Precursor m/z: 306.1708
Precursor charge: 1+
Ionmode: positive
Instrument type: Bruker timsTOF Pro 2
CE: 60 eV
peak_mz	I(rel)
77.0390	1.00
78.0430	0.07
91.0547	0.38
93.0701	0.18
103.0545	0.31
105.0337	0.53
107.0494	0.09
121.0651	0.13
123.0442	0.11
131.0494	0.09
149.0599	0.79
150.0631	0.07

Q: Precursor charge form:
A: [M+H]+
Q: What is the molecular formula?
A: C17H23NO4
Q: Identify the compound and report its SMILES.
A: CCOC(=O)C1CCCN(Cc2cccc3c2OCCO3)C1
Q: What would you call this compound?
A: ethyl 1-[(2,3-dihydro-1,4-benzodioxin-5-yl)methyl]piperidine-3-carboxylate
